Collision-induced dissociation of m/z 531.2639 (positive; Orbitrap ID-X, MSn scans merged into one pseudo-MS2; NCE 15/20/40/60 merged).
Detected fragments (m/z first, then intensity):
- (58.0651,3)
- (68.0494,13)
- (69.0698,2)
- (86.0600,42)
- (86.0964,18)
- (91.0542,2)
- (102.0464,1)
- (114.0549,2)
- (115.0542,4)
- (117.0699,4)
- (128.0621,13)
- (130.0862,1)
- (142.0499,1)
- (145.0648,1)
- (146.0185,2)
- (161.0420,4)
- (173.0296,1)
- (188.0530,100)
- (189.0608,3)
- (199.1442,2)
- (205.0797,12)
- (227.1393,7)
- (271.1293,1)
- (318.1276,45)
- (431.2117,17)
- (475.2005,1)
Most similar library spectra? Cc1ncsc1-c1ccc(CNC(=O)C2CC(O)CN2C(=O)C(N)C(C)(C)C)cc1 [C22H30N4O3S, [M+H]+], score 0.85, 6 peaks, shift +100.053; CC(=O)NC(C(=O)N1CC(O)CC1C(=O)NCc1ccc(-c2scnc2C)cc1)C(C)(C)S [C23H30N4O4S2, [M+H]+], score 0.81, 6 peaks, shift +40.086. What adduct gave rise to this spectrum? [M+H]+. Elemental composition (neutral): C27H38N4O5S. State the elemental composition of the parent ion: C27H39N4O5S+. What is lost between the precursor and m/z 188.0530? C16H29N3O5. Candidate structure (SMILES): Cc1ncsc1-c1ccc(CNC(=O)C2CC(O)CN2C(=O)C(NC(=O)OC(C)(C)C)C(C)(C)C)cc1. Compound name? (S,R,S)-AHPC-Boc.
